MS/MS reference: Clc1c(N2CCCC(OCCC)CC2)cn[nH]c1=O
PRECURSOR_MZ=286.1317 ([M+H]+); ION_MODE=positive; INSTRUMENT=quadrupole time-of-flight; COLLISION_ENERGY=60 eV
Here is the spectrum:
above 30% of base peak: 158.0118
5-30%: 172.0261	146.0109	131.0007	129.9929	123.0427	95.0244	87.9950	80.0499	79.0541	77.0388	74.9868
below 5%: 148.0515	92.0494
